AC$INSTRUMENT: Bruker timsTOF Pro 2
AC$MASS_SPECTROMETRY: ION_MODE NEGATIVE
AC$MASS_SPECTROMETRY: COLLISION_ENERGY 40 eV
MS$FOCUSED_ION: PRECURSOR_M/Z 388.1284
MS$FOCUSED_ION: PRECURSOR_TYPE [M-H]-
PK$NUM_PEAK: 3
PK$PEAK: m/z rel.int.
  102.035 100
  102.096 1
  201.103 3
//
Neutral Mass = 389.1351
Candidate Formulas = C20H18F3N3O2 (+1.5 ppm), C25H21ClFN (+2.6 ppm), C18H23F3NO3P (-2.8 ppm); 116 CHNOPSFCl formulas within 10 ppm
Formula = C20H18F3N3O2
Smiles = CCCCn1nc(C(=O)Nc2cccc(C(F)(F)F)c2)c2ccccc2c1=O
